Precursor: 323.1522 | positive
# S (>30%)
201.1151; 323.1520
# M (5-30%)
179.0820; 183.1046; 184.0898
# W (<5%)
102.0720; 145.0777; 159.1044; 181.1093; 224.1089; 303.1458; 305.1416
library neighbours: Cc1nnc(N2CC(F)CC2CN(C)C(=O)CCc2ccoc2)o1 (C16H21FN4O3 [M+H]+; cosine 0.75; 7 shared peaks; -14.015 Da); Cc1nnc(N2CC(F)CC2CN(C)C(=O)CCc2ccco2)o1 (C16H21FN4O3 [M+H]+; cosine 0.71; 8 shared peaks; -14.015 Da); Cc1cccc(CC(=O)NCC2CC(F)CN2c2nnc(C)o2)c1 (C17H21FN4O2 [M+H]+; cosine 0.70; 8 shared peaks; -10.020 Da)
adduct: [M+H]+
formula: C15H19FN4O3
smiles: Cc1nnc(N2CC(F)CC2CNC(=O)CCc2ccoc2)o1
instrument: Bruker timsTOF Pro 2
collision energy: 20 eV
ccs: 171.1
